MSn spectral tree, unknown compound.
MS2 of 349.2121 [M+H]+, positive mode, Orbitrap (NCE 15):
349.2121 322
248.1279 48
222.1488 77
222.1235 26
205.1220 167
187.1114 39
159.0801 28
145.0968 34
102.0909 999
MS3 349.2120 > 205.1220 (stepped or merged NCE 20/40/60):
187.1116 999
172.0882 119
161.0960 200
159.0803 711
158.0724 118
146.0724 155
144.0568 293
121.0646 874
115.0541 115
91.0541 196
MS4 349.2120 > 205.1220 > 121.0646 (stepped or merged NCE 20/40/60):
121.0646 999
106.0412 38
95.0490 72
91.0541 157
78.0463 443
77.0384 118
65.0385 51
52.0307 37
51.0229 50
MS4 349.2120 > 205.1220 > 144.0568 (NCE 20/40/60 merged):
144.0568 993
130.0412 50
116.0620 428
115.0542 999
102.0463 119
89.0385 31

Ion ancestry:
C19H29N2O4+ -(C6H12N2O2)-> C13H17O2+ -(C5H8O)-> C8H9O+
C19H29N2O4+ -(C6H12N2O2)-> C13H17O2+ -(C3H9O)-> C10H8O+
Neutral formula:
C19H28N2O4
Output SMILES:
COc1ccc(C2(CNC(=O)NC3CCOCC3)CCOCC2)cc1
